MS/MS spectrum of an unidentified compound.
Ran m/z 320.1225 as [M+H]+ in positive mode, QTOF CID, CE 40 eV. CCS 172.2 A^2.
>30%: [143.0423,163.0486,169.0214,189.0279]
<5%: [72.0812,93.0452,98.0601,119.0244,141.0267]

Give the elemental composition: C13H16F3N3O3. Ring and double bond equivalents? 6. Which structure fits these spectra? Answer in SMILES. COC(=O)C(C)(C)CNC(=O)Nc1ccc(C(F)(F)F)nc1.
